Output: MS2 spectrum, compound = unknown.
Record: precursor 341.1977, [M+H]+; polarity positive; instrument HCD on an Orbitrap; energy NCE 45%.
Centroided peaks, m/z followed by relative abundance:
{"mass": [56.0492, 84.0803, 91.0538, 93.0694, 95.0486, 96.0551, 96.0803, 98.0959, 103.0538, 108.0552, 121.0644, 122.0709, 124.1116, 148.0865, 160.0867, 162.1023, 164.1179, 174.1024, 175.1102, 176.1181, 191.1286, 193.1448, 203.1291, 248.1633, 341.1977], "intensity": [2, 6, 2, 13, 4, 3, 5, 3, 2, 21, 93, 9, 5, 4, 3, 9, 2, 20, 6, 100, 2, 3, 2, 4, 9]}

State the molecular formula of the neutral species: C19H24N4O2. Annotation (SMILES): CC(Oc1ccccc1)C(=O)NCC1CCN(c2cnccn2)CC1.
